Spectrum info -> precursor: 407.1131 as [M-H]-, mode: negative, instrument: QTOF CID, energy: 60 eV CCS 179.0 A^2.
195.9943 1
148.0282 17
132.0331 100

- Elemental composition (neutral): C16H20N6O5S
- Structure, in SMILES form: O=C(CN1CCN(S(=O)(=O)c2ccc3[nH]c(=O)[nH]c3c2)CC1)N1CCNC1=O
